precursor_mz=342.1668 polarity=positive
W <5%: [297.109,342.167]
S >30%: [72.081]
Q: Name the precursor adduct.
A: [M+H]+
Q: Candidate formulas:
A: C16H27N3OS2 (-0.1 ppm), C13H23ClF3N5 (+0.3 ppm), C21H21F2NO (+1.2 ppm), C10H25Cl2N9 (-4.3 ppm), C18H28ClNOS (+4.4 ppm); 25 CHNOPSFCl formulas within 5 ppm
Q: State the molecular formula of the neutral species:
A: C16H27N3OS2
Q: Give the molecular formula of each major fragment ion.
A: 297.109 C14H21N2OS2+, 72.081 C4H10N+
Q: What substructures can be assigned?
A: amide, tertiary amine, thioether, piperidine, thiazole
Q: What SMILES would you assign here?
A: CC1CCCN(C(=O)Cc2csc(SCCN(C)C)n2)C1C
Q: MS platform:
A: Orbitrap ID-X
Q: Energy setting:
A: 30% (normalized)
